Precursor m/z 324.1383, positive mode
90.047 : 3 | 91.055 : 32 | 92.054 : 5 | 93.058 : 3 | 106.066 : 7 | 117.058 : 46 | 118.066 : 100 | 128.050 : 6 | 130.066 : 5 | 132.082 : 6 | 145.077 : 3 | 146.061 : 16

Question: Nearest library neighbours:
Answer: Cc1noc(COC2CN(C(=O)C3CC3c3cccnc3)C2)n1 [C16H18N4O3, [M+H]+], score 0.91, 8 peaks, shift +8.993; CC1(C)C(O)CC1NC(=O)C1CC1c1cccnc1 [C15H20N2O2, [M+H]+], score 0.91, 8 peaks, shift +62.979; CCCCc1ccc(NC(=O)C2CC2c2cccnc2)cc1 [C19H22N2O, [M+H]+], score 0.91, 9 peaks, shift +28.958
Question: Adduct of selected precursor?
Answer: [M+H]+
Question: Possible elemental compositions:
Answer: C15H19ClFN5 (-0.9 ppm), C13H15F2N7O (+1.3 ppm), C15H21N3O3S (+2.0 ppm), C13H23F2N3S2 (+2.7 ppm); 42 CHNOPSFCl formulas within 10 ppm
Question: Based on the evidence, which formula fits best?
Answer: C15H21N3O3S
Question: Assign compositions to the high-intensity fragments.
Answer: 146.061 C9H8NO+; 130.066 C9H8N+; 128.050 C9H6N+; 118.066 C8H8N+; 117.058 C8H7N+; 106.066 C7H8N+; 92.054 C3H10NS+; 91.055 C7H7+
Question: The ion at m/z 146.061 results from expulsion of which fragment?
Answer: C6H14N2O2S
Question: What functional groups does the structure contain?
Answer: amide, sulfonamide, pyridine, pyrrolidine
Question: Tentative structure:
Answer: O=C(NCCS(=O)(=O)N1CCCC1)C1CC1c1cccnc1
Question: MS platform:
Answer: Bruker timsTOF Pro 2
Question: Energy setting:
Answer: 60 eV
Question: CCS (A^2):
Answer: 177.5
